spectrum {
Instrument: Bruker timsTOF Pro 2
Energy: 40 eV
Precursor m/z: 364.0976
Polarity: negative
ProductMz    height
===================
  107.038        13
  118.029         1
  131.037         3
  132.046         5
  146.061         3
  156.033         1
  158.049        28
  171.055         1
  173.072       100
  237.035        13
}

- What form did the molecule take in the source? [M-H]-
- Possible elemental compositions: C16H19N3O5S (+0.9 ppm), C8H19Cl2F2N9O (-2.4 ppm), C11H20ClN7O3S (+3.3 ppm), C13H18ClF2N5O3 (-4.8 ppm), C12H19N3O10 (-5.9 ppm); 108 CHNOPSFCl formulas within 10 ppm
- State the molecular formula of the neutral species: C16H19N3O5S
- Which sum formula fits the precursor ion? C16H18N3O5S-
- Rings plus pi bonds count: 9
- Annotated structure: COc1ccccc1-n1cc(S(=O)(=O)N2CCCCC2C(=O)O)cn1
